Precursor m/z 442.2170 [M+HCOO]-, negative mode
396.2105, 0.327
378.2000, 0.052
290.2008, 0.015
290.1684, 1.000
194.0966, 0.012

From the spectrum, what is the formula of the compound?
C23H31N3OS
What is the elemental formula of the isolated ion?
C24H32N3O3S-
Interpreted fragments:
396.2105 C23H30N3OS-; 378.2000 C23H28N3S-; 290.1684 C16H24N3S-
Resolved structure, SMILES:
CN(C)C1CCCCC1NC(=S)NC(c1ccccc1)C(O)c1ccccc1
Instrument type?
Orbitrap ID-X
CE:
NCE 15
